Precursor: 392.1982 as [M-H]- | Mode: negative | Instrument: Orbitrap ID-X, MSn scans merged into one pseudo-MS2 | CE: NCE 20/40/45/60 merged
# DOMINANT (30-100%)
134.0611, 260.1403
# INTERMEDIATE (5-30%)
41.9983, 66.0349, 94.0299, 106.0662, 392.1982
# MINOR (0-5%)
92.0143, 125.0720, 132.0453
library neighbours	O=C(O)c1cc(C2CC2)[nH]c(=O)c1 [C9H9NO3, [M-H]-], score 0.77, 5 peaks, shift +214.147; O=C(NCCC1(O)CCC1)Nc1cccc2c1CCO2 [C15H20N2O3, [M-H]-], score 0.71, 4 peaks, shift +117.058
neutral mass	393.2052
formula	C23H27N3O3
fragments	260.1403 C14H18N3O2-, 134.0611 C8H8NO-, 106.0662 C7H8N-, 66.0349 C4H4N-, 41.9983 CNO-
smiles	O=C(NC1CCN(C(=O)CCc2ccccc2)CC1)c1cc(C2CC2)[nH]c(=O)c1
